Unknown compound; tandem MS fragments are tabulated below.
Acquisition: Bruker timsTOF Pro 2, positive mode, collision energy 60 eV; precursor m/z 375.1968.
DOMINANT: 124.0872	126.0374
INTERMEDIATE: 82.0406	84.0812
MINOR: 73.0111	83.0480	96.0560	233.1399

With [M+H]+ as the ion type, we get M = 375.1968 - 1.0073 = 374.1895.
Accurate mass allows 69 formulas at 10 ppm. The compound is C18H26N6OS (+1.7 ppm, 9 rings plus double bonds).
The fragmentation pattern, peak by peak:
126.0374 C6H8NS+, loss of C12H19N5O
124.0872 C6H10N3+, loss of C12H17N3OS
96.0560 C4H6N3+, loss of C14H21N3OS
84.0812 C5H10N+, loss of C13H17N5OS; tetrahydropyridinium (piperidine type)
82.0406 C3H4N3+, loss of C15H23N3OS
Cleaved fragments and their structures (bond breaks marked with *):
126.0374 *C(C)c1ncc(C)s1
124.0872 *c1nnc2n1CCCC2
84.0812 *C1CCCCN1*
The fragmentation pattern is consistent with Cc1cnc(C(C)NC(=O)N2CCCCC2c2nnc3n2CCCC3)s1, formula C18H26N6OS.
